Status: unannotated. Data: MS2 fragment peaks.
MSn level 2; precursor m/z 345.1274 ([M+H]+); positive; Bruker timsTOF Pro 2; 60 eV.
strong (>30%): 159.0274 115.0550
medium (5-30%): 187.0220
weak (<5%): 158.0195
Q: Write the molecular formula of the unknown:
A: C18H20N2O3S
Q: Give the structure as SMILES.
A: CC(O)C(=O)N1CCN(C(=O)c2cscc2-c2ccccc2)CC1
